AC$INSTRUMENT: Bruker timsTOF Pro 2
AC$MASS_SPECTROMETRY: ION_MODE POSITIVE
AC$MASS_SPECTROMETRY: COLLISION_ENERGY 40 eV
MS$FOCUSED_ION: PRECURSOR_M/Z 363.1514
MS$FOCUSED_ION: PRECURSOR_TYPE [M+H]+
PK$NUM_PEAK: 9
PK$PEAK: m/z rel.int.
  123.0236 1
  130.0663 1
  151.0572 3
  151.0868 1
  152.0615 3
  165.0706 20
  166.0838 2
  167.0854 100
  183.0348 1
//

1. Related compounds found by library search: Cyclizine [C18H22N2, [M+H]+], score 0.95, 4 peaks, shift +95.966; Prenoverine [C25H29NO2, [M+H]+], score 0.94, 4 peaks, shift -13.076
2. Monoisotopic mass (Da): 362.1431
3. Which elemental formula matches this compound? C22H19FN2O2
4. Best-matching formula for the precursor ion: C22H20FN2O2+
5. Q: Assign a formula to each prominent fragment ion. 167.0854 C13H11+
6. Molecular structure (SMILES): c1cccc(C(NC(=O)CNC(=O)c2ccc(F)cc2)c2ccccc2)c1
7. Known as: N-(diphenylmethyl)-2-[(4-fluorophenyl)formamido]acetamide
